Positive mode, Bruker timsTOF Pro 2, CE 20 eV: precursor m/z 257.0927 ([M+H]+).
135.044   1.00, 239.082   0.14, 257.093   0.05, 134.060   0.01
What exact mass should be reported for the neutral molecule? 256.0848
Neutral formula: C14H12N2O3
Which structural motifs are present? carboxylic acid, amide, benzene ring, pyridine
Identify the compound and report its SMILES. c1ccc(CNC(=O)c2ccccn2)cc1C(=O)O
